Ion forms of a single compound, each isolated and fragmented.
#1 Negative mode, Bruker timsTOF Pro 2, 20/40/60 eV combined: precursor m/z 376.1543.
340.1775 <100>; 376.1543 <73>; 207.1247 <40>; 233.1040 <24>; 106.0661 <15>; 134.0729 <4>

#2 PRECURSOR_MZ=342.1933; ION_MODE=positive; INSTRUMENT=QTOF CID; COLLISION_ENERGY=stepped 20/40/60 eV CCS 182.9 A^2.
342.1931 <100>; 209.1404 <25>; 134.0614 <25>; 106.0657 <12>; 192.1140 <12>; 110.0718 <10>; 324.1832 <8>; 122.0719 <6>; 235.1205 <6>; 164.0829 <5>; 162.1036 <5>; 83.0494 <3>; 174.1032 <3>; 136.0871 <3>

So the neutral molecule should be 341.1849 from 376.1543 as [M+Cl]-; 341.1860 from 342.1933 as [M+H]+.
Formula: C18H23N5O2
Fragments: from the [M+Cl]- precursor, 340.1775 C18H22N5O2-, 233.1040 C11H13N4O2-, 207.1247 C10H15N4O-, 134.0729 C7H8N3-, 106.0661 C7H8N-
Smiles: Cc1nccc(NC2COCCC2NC(=O)Cc2cccnc2C)n1
Name: 2-(2-methylpyridin-3-yl)-N-[(3S,4S)-3-[(2-methylpyrimidin-4-yl)amino]oxan-4-yl]acetamide
